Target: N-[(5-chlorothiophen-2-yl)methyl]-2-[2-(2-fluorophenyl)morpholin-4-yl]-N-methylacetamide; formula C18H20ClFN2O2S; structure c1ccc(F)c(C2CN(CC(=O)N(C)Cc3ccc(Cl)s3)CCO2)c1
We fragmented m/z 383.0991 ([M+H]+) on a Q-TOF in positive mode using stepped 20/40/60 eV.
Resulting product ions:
103.0545;4 C8H7+
109.0450;8 C7H6F+
123.0609;4 C8H8F+
130.9720;100 C5H4ClS+
135.0546;4 C7H7N2O+
136.0561;4 C8H7FN+
148.0561;3 C9H7FN+
149.0636;3
150.0711;2 C9H9FN+
164.0874;15 C10H11FN+
192.0822;2 C11H11FNO+
194.0980;52 C11H13FNO+
251.1196;6
252.1263;4 C13H17FN2O2+
383.0998;31 C18H21ClFN2O2S+
Collision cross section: 190.6
